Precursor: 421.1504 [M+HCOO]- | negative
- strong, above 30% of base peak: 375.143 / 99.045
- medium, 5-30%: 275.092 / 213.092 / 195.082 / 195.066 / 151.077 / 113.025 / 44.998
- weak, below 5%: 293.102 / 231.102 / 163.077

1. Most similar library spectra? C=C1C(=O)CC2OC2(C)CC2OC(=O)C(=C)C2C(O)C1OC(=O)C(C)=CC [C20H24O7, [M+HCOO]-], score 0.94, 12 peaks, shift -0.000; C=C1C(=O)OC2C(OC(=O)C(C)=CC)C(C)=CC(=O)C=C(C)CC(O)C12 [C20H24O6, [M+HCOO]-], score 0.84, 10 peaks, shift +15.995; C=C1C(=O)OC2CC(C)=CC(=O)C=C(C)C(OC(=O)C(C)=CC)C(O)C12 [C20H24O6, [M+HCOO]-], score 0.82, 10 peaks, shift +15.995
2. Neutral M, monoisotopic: 376.1522
3. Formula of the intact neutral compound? C20H24O7
4. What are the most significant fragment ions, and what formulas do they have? 375.143 C20H23O7-, 275.092 C15H15O5-, 99.045 C5H7O2-
5. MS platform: Orbitrap ID-X
6. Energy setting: NCE 20
